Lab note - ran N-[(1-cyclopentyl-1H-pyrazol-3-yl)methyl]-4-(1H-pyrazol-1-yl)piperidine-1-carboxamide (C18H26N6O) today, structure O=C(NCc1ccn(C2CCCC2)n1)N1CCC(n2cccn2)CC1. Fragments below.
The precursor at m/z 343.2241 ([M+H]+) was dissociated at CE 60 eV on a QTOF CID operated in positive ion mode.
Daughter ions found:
mz = [81.0449,84.0810,149.1073,69.0448,67.0543,69.0701,83.0609]
i = [100,10,8,6,5,2,2]
ion = ["C4H5N2+","C5H10N+","C9H13N2+","C3H5N2+","C5H7+","C5H9+","C4H7N2+"]
